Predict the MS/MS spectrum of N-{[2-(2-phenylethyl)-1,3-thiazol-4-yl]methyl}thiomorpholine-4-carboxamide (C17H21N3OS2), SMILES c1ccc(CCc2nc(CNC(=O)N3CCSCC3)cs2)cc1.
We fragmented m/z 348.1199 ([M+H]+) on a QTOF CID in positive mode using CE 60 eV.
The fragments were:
m/z|int
70.029|0.270
70.995|1.000
91.054|0.421
104.053|0.271
132.081|0.364
161.043|0.270
168.081|0.733
202.069|0.652
